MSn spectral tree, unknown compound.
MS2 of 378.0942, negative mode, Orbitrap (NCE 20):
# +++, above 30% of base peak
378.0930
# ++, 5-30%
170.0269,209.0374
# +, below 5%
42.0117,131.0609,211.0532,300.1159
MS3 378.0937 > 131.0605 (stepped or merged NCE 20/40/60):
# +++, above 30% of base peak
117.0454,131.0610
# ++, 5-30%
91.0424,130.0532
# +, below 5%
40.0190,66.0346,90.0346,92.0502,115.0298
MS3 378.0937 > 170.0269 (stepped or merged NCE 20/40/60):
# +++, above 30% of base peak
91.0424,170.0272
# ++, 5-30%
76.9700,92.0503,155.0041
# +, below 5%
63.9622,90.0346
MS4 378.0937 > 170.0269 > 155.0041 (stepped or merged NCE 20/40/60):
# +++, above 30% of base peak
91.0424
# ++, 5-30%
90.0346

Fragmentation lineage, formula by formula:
C17H20N3O3S2- -(C9H13NO3S2)-> C8H7N2-
C17H20N3O3S2- -(C10H12N2OS)-> C7H8NO2S- -(CH3)-> C6H5NO2S-
adduct	[M-H]-
formula	C17H21N3O3S2
smiles	CCCc1cc(C(=O)NN=C(C)c2ccc(NS(C)(=O)=O)cc2)cs1
